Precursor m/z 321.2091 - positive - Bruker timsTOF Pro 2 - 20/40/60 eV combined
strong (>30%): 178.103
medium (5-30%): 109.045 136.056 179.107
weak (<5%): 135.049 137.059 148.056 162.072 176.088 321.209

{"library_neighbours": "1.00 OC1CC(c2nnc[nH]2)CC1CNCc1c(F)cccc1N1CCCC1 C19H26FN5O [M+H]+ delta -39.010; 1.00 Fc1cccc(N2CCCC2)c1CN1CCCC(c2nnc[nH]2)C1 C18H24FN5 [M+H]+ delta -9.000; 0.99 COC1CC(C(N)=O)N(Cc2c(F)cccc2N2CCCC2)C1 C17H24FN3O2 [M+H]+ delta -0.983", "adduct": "[M+H]+", "candidate_formulas": "C16H32O4S (-1.0 ppm), C17H25FN4O (+1.8 ppm), C15H30FN2O2P (-3.3 ppm), C20H24N4 (+5.4 ppm); 16 CHNOPSFCl formulas within 10 ppm", "formula": "C17H25FN4O", "fragments": "178.103 C11H13FN+, 176.088 C11H11FN+, 136.056 C8H7FN+, 109.045 C7H6F+", "diagnostic_ions": "109.045 = fluorobenzyl", "groups": "tertiary amine; aniline nitrogen; urea; benzene ring; piperidine; pyrrolidine; aryl fluoride", "smiles": "NC(=O)NC1CCN(Cc2c(F)cccc2N2CCCC2)CC1", "name": "(1-{[2-fluoro-6-(pyrrolidin-1-yl)phenyl]methyl}piperidin-4-yl)urea"}
